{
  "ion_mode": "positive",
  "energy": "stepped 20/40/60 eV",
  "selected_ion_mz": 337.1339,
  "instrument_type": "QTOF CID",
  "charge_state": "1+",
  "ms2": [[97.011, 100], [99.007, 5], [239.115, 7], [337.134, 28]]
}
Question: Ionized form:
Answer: [M+H]+
Question: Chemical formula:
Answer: C15H20N4O3S
Question: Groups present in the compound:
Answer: amide; imide; tertiary amine; urea; thiophene
Question: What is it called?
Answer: 3-(2-oxo-2-{4-[(thiophen-2-yl)methyl]-1,4-diazepan-1-yl}ethyl)imidazolidine-2,4-dione
Question: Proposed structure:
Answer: O=C(CN1C(=O)CNC1=O)N1CCCN(Cc2cccs2)CC1
